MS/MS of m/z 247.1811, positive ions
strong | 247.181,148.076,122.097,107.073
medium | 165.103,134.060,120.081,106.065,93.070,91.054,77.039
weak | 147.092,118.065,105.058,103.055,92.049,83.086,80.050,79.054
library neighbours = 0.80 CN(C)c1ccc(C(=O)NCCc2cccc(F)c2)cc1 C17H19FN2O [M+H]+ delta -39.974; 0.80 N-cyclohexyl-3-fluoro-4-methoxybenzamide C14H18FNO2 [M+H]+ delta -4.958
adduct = [M+H]+
candidate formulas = C12H23FN2O2 (-2.2 ppm), C15H22N2O (+2.5 ppm), C14H27ClO (-5.0 ppm), C8H19FN8 (+8.7 ppm); 5 CHNOPSFCl formulas within 10 ppm
formula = C15H22N2O
fragments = 165.103 C9H13N2O+, 148.076 C9H10NO+, 122.097 C8H12N+, 107.073 C7H9N+, 106.065 C7H8N+
groups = amide; aniline nitrogen; benzene ring
smiles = CNc1ccc(C(=O)NC2CCCCC2)cc1C
name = N-cyclohexyl-3-methyl-4-(methylamino)benzamide
instrument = Bruker timsTOF Pro 2
collision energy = stepped 20/40/60 eV
ccs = 164.5
